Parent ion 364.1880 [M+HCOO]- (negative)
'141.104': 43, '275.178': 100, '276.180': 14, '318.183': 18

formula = C17H25N3O3
smiles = CCCC(NC(N)=O)C(=O)NC1CC(c2cccc(OC)c2)C1
instrument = Bruker timsTOF Pro 2
collision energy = 20/40/60 eV combined
ccs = 195.7
